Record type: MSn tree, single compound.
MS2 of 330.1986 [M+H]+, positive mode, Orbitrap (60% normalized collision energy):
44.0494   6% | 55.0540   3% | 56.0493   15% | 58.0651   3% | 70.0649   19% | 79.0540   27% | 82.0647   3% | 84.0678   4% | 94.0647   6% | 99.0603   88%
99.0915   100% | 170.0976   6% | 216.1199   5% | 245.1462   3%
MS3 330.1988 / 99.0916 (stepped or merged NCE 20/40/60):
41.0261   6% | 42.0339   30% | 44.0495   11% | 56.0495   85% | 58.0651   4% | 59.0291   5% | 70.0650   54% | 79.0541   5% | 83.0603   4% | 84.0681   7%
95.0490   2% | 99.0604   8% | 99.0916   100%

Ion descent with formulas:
C16H26F2N3O2+, minus C11H15F2NO2 gives C5H11N2+
Formula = C16H25F2N3O2
Smiles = O=C(CN1CCN(C(=O)C2CCCC(F)(F)C2)CC1)NC1CC1
